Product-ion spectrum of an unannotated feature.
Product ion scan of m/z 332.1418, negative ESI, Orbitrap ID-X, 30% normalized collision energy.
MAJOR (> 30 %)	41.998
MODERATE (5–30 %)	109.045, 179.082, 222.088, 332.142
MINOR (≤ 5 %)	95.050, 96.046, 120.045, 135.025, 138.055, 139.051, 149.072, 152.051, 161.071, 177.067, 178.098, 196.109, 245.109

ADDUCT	[M-H]-
FORMULA	C17H20FN3O3
SMILES	Cc1noc(C2CC(O)C(CNC(=O)Cc3ccc(F)cc3)C2)n1
